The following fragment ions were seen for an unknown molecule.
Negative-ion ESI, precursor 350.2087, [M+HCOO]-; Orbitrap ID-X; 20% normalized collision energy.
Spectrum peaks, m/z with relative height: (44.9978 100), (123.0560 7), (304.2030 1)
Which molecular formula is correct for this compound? C17H27N3O2. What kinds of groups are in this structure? amide, alcohol, pyrazole. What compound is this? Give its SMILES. Cn1nccc1C1(O)CN(C(=O)CCCC2CCCCC2)C1.
